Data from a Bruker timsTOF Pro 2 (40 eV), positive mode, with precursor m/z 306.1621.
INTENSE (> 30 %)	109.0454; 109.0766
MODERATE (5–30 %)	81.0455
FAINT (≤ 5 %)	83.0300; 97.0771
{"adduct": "[M+H]+", "neutral_mass": "305.1540", "precursor_ion": "C16H21FN3O2+", "fragments": "109.0766 C6H9N2+; 109.0454 C7H6F+; 97.0771 C5H9N2+", "diagnostic_ions": "109.0454 = fluorobenzyl", "formula": "C16H20FN3O2", "rdbe": "8", "groups": "carboxylic acid, tertiary amine, benzene ring, imidazole, aryl fluoride", "smiles": "CCn1ccnc1CN(CCC(=O)O)Cc1ccc(F)cc1", "name": "3-{[(1-ethyl-1H-imidazol-2-yl)methyl][(4-fluorophenyl)methyl]amino}propanoic acid"}
